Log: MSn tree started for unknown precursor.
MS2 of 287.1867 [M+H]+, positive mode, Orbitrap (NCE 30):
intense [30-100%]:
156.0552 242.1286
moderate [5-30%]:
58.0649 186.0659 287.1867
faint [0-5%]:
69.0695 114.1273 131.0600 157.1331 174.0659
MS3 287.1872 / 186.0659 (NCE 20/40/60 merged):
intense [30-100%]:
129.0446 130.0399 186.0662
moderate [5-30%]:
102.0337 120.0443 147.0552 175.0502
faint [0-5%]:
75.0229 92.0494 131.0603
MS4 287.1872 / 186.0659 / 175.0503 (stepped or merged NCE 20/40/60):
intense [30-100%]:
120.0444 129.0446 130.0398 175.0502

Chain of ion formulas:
C16H23N4O+, minus C6H15N gives C10H8N3O+
{"formula": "C16H22N4O", "smiles": "CC(C)C(CN(C)C)NC(=O)c1nncc2ccccc12", "name": "N-[1-(dimethylamino)-3-methylbutan-2-yl]phthalazine-1-carboxamide"}
